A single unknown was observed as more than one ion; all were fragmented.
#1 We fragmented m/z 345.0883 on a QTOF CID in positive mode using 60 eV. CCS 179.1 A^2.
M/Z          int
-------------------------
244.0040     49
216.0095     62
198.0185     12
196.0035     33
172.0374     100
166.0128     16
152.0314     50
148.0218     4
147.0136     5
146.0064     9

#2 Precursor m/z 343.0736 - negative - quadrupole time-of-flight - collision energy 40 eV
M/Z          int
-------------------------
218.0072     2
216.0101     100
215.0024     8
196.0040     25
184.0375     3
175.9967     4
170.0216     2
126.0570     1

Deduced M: 344.0810 from 345.0883 as [M+H]+, 344.0809 from 343.0736 as [M-H]-.
FORMULA	C15H15F3N2O2S
FRAGMENTS	from the [M+H]+ precursor, 244.0040 C10H5F3NOS+; 216.0095 C9H5F3NS+; 198.0185 C9H6F2NS+; 147.0136 C8H5NS+; 146.0064 C8H4NS+
SMILES	Cc1c(C(=O)NCC2(O)CCC2)sc2nc(C(F)(F)F)ccc12
